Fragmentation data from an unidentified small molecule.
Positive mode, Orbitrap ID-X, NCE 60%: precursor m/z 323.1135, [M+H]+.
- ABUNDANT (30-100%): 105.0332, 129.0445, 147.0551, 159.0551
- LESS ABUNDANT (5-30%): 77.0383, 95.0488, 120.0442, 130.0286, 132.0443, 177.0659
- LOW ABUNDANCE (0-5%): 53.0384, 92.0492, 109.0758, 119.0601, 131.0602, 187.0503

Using [M+H]+, the arithmetic 323.1135 - 1.0073 gives 322.1062 Da for M.
Neutral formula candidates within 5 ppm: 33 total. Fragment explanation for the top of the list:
C17H14N4O3 -1.1 ppm, 100%
C12H15ClN8O +1.5 ppm, 100%
C11H15N8O2P +2.1 ppm, 100%
C10H14N10OS -3.3 ppm, 100%
Tied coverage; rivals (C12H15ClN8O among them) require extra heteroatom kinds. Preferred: C17H14N4O3, -1.1 ppm, RDBE 13.
Reading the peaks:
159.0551 C9H7N2O+, loss of C8H8N2O2
147.0551 C8H7N2O+, loss of C9H8N2O2
129.0445 C8H5N2+, loss of C9H10N2O3
120.0442 C7H6NO+, loss of C10H9N3O2
105.0332 C7H5O+, loss of C10H10N4O2; benzoyl
Here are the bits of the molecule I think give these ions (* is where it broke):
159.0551 *Cn1cnc2ccccc2c1=O
147.0551 *n1cnc2ccccc2c1=O
120.0442 *NC(=O)c1ccccc1
105.0332 *C(=O)c1ccccc1
Answer: C17H14N4O3, O=C(Cn1cnc2ccccc2c1=O)NNC(=O)c1ccccc1
